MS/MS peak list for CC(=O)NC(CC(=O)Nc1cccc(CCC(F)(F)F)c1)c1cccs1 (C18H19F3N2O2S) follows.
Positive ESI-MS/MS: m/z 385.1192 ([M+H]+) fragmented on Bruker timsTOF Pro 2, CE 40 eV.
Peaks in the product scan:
111.0267 1000 C6H7S+
137.0061 470
112.0226 345
216.0638 188 C10H9F3NO+
284.0717 180
188.0687 167 C9H9F3N+
154.0328 123
173.0575 85 C9H8F3+
242.0788 85 C12H11F3NO+
109.0453 60
77.0390 55 C6H5+
158.0606 51 C10H8NO+
109.0111 46 C6H5S+
201.0648 42 C11H9N2O2+
139.0031 29
200.0685 23 C10H9F3N+
